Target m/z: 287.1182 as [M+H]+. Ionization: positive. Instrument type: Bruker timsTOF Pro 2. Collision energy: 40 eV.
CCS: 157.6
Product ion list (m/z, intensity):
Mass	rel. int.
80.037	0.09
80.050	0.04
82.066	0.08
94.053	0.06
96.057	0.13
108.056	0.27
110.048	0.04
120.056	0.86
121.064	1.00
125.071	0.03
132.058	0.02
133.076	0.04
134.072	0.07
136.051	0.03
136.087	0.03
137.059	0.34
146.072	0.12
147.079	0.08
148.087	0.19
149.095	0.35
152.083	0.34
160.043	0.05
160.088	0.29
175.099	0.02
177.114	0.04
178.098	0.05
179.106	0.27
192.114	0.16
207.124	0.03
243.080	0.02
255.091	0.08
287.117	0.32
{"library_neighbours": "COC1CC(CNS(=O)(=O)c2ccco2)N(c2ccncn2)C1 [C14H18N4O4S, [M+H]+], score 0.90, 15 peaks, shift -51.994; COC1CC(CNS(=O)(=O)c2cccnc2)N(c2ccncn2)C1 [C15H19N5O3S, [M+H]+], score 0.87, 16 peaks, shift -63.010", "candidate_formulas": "C8H19FN4O4S (-0.6 ppm), C11H15F5N2O (+1.6 ppm), C11H18N4O3S (+3.4 ppm), C9H20FN2O5P (+5.4 ppm), C10H22O7S (+8.0 ppm); 33 CHNOPSFCl formulas within 10 ppm", "formula": "C11H18N4O3S", "smiles": "COC1CC(CNS(C)(=O)=O)N(c2ccncn2)C1"}
